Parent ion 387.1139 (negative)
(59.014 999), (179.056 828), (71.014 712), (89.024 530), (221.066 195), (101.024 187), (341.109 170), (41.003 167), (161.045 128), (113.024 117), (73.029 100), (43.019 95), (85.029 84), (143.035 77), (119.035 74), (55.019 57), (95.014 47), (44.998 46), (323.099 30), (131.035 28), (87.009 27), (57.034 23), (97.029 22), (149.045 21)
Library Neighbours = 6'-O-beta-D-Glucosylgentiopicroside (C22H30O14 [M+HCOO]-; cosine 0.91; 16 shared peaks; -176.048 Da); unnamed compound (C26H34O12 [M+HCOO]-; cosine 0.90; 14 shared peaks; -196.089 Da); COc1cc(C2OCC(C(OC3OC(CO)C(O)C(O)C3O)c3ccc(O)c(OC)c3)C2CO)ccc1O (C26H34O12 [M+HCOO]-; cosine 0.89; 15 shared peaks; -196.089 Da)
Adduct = [M+HCOO]-
Formula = C12H22O11
Fragments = 221.066 C8H13O7-, 179.056 C6H11O6-, 89.024 C3H5O3-, 71.014 C3H3O2-, 59.014 C2H3O2-
Smiles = OCC1OC(OCC2OC(O)C(O)C(O)C2O)C(O)C(O)C1O
Name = melibiose
Reported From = Escherichia coli, Homo sapiens, Gentiana lutea and others
Instrument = Orbitrap ID-X, MSn scans merged into one pseudo-MS2
Collision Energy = merged NCE 15/20/40/60
